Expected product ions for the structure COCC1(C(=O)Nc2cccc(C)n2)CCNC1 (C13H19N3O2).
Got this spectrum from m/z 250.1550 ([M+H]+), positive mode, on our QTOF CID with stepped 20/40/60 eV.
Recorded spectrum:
tall [above 30% of base peak]: 92.050, 110.061, 121.077
medium [5-30%]: 142.087, 189.103, 218.129, 250.156
Ion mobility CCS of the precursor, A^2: 158.4
